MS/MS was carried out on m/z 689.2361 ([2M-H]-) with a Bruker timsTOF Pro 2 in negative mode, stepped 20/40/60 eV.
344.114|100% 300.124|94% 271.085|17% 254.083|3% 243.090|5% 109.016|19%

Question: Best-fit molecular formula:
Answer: C18H19NO6
Question: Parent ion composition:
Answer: C36H37N2O12-
Question: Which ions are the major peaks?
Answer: 344.114 C18H18NO6-; 300.124 C17H18NO4-
Question: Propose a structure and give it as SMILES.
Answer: CCOc1cc2c(cc1CNC(=O)c1ccc(C(=O)O)o1)OC(C)C2
